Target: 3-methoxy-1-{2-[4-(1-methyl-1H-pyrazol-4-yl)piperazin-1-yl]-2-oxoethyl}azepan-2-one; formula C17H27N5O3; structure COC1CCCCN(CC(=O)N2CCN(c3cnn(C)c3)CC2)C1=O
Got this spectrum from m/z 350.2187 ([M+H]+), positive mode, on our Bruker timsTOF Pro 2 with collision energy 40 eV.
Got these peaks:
Mz 96.0813 Int 8 = C6H10N+
Mz 98.0970 Int 40 = C6H12N+
Mz 128.1077 Int 100 = C7H14NO+
Mz 156.1026 Int 36 = C8H14NO2+
Mz 167.1299 Int 3 = C8H15N4+
Mz 184.0974 Int 28 = C9H14NO3+
